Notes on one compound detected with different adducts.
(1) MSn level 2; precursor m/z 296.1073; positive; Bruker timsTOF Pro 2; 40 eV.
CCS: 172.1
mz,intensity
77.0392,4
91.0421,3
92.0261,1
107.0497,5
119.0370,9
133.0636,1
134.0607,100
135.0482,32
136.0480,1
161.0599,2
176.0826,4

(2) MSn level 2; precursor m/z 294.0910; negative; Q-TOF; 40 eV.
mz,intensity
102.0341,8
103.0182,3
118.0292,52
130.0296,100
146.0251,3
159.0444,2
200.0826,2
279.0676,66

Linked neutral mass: 295.1000 from 296.1073 as [M+H]+, 295.0983 from 294.0910 as [M-H]-
FORMULA: C13H17N3O3S
FRAGMENTS: from the [M+H]+ precursor, 176.0826 C9H10N3O+; 107.0497 C7H7O+; 77.0392 C6H5+
NAME: 5-(4-methoxyphenyl)-3-(2-methylpropanesulfonyl)-1H-1,2,4-triazole
SMILES: C(C(C)C)S(=O)(=O)c1n[nH]c(-c2ccc(OC)cc2)n1
